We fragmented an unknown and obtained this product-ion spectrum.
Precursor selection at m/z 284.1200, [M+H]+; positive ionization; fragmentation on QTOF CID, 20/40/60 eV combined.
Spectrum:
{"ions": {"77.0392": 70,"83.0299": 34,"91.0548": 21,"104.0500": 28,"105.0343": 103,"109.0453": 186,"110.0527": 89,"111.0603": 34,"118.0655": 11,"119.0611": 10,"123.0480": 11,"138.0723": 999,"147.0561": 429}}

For [M+H]+ the neutral molecule weighs 284.1200 - 1.0073 = 283.1127.
formula_candidates=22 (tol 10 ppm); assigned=C16H14FN3O; error=+2.2 ppm; rdbe=11
With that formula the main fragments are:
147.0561 C8H7N2O+, loss of C8H8FN
138.0723 C8H9FN+, loss of C8H6N2O
111.0603 C7H8F+, loss of C9H7N3O
110.0527 C7H7F+, loss of C9H8N3O
109.0453 C7H6F+, loss of C9H9N3O; fluorobenzyl
Candidate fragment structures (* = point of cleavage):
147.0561 *c1nnc(-c2ccccc2)o1
138.0723 *CNc1ccc(C)c(F)c1
111.0603 *c1ccc(C)c(F)c1
110.0527 *c1ccc(C)c(F)c1
It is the C16H14FN3O compound drawn as Cc1ccc(NCc2nnc(-c3ccccc3)o2)cc1F.
